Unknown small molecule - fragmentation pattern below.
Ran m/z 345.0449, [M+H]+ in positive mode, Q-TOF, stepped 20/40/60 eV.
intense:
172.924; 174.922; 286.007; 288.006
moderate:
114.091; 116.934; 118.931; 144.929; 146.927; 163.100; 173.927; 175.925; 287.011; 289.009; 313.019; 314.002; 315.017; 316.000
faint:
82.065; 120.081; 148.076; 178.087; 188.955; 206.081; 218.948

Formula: C13H17BrN2O4
Smiles: CNC(=O)C1(COC)CCCN1C(=O)c1coc(Br)c1
Name: 1-(5-bromofuran-3-carbonyl)-2-(methoxymethyl)-N-methylpyrrolidine-2-carboxamide
